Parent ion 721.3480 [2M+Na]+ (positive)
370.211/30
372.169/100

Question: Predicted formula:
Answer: C21H23N3O2
Question: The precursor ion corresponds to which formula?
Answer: C42H46N6NaO4+
Question: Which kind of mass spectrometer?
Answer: Bruker timsTOF Pro 2
Question: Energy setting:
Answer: 40 eV
Question: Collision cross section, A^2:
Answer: 264.1
